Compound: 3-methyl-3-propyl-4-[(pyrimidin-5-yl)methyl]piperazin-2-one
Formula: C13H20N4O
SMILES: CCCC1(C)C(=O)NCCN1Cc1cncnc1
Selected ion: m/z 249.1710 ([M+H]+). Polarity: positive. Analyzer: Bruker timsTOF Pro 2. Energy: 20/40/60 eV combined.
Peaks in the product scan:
high, > 30 %:
221.177; 140.107; 178.134
mid, 5–30 %:
93.045; 249.171; 86.097; 97.065; 134.071; 98.096; 135.079; 69.070
low, ≤ 5 %:
95.059; 66.034; 136.088; 177.138; 161.110
